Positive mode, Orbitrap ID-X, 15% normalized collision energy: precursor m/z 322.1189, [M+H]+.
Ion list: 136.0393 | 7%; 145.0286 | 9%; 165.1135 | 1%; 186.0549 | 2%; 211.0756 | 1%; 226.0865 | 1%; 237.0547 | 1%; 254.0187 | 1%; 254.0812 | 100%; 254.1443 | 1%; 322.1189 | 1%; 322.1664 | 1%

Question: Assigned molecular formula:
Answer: C18H15N3O3
Question: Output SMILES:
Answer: C(CNC(=O)c1cc2ccccc2o1)(c1ccco1)n1cccn1
